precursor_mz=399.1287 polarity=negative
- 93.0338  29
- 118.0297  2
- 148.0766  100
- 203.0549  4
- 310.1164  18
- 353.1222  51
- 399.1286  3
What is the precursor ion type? [M+HCOO]-
Molecule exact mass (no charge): 354.1304
Possible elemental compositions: C16H17F3N4O2 (+0.4 ppm), C11H18ClF3N8 (+2.8 ppm), C18H18N4O4 (-6.5 ppm), C9H22F3N4O5P (+7.1 ppm), C8H18F4N6O5 (+8.5 ppm); 82 CHNOPSFCl formulas within 10 ppm
MolecularFormula: C16H17F3N4O2
Identity: 3-(2-methyl-2,3-dihydro-1-benzofuran-3-yl)-1-{[1-methyl-3-(trifluoromethyl)-1H-pyrazol-4-yl]methyl}urea
Candidate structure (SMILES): CC1Oc2ccccc2C1NC(=O)NCc1cn(C)nc1C(F)(F)F
MS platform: Bruker timsTOF Pro 2
Which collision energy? 20/40/60 eV combined
Collision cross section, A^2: 202.8
